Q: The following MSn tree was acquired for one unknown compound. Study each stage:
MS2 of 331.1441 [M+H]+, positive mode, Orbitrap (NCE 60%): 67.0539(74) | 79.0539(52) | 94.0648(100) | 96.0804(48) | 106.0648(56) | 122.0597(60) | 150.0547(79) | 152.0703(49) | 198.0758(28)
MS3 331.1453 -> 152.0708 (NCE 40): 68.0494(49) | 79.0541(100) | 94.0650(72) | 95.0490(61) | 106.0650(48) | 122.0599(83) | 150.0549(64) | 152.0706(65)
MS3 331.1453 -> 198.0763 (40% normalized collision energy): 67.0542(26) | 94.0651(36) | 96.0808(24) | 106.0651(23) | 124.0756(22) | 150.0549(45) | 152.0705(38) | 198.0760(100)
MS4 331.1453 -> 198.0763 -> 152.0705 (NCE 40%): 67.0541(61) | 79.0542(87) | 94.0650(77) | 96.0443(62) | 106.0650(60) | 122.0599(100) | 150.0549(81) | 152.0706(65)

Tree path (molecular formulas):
C18H20FN2O3+ -(C10H10FNO)-> C8H10NO2+
Which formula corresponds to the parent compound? C18H19FN2O3. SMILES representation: O=C(c1coc(C2CCOCC2)n1)N1CCCc2ccc(F)cc21.
